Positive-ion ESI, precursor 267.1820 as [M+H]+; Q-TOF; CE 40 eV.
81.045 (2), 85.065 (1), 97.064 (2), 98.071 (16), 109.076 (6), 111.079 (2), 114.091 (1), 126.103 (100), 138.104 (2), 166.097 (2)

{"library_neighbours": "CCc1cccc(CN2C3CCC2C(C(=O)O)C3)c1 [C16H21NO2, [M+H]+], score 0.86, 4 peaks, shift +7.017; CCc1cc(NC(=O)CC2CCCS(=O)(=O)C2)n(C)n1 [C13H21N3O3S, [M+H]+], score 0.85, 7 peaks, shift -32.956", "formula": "C13H22N4O2", "fragments": "126.103 C6H12N3+; 109.076 C6H9N2+; 98.071 C4H8N3+", "smiles": "CCc1[nH]nc(NC(=O)CNC(=O)C(C)(C)C)c1C"}
